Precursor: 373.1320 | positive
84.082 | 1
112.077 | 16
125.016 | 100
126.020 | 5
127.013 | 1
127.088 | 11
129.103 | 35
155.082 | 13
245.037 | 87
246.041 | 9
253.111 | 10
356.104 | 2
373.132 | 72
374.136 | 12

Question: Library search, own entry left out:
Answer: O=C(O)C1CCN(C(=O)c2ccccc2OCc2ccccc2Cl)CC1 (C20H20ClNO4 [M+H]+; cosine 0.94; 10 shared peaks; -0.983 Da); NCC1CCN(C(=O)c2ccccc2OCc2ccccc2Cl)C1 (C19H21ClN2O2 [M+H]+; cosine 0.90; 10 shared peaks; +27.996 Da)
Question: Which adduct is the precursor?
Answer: [M+H]+
Question: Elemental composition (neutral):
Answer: C20H21ClN2O3
Question: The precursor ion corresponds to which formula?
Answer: C20H22ClN2O3+
Question: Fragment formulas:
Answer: 245.037 C14H10ClO2+; 155.082 C7H11N2O2+; 129.103 C6H13N2O+; 127.088 C6H11N2O+; 125.016 C7H6Cl+; 112.077 C6H10NO+
Question: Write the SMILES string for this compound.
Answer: NC(=O)C1CCN(C(=O)c2ccccc2OCc2ccccc2Cl)CC1
Question: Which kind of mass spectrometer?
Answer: Bruker timsTOF Pro 2
Question: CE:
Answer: 20 eV
Question: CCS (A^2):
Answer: 183.3
